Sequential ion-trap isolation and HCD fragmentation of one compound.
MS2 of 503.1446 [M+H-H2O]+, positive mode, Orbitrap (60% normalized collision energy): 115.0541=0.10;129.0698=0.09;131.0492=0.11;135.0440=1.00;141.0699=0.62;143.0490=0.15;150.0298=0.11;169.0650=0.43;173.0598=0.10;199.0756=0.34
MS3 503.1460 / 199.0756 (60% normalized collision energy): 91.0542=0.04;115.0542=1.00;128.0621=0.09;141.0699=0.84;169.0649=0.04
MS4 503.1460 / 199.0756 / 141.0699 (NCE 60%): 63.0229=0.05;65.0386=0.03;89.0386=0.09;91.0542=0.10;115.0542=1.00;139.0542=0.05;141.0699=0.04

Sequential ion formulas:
C27H23N2O8+, minus C14H12N2O6 gives C13H11O2+, minus C2H2O2 gives C11H9+
Q: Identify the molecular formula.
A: C27H24N2O9
Q: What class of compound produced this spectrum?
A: Benzodioxoles
Q: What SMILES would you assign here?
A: O=C(Oc1ccc([N+](=O)[O-])cc1)N1CCC(C(O)(c2ccc3c(c2)OCO3)c2ccc3c(c2)OCO3)CC1
